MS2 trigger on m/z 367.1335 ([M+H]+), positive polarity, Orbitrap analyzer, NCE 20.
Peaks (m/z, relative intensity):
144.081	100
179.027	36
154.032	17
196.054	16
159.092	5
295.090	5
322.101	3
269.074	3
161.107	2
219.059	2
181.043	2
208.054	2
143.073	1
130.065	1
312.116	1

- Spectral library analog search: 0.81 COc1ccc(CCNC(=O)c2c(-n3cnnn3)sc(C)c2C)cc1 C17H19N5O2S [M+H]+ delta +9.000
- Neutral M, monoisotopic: 366.1263
- Formula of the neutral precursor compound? C18H18N6OS
- Identify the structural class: Indoles
- Write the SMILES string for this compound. Cc1sc(-n2cnnn2)c(C(=O)NCCc2c[nH]c3ccccc23)c1C
